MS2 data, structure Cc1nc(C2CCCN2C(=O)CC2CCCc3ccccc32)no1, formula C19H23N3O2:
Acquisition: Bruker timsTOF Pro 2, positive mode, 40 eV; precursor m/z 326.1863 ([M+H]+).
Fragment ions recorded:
131.086	100
70.065	49
154.098	12
91.054	8
112.087	2
129.070	2
CCS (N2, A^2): 172.5
